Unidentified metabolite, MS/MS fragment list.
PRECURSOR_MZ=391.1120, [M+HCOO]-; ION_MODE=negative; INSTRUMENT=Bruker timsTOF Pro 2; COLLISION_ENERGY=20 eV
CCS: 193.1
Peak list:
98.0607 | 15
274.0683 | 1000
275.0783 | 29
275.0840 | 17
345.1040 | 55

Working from [M+HCOO]-: M = 391.1120 - 44.9982 = 346.1138 Da.
Elemental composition C13H22N4O3S2 (+1.3 ppm, RDBE 5), picked from 88 formulas within 10 ppm.
With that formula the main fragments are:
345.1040 C13H21N4O3S2-, loss of formic acid from the adduct (CH2O2)
274.0683 C10H16N3O2S2-, loss of C4H7NO3
The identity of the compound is Cc1csc(N2CCN(CCS(=O)(=O)CCC(N)=O)CC2)n1, formula C13H22N4O3S2.
